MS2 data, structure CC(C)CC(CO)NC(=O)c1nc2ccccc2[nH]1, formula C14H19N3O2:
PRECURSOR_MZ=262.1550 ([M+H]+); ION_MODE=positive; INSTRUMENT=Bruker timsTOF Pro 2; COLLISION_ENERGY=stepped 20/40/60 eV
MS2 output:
STRONG [over 30%]: 262.1555	162.0672	145.0405	119.0612	117.0455	90.0344
MEDIUM [5 to 30%]: 244.1445	163.0510	144.0563	100.1128	92.0503	83.0860
